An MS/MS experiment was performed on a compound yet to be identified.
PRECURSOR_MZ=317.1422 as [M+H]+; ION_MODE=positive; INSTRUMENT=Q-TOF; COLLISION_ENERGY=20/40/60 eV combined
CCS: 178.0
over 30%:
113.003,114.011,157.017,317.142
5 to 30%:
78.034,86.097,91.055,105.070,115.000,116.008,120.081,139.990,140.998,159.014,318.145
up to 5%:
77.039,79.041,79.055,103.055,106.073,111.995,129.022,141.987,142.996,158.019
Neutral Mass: 316.1342
Precursor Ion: C18H22ClN2O+
Fragments: 157.017 C6H6ClN2O+, 114.011 C5H5ClN+, 105.070 C8H9+
Diagnostic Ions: 91.055 = benzyl/tropylium
Formula: C18H21ClN2O
Rdbe: 9
Groups: amide, benzene ring, pyridine, aryl chloride
Smiles: CC(C)(C)C(Cc1ccccc1)NC(=O)c1ccncc1Cl
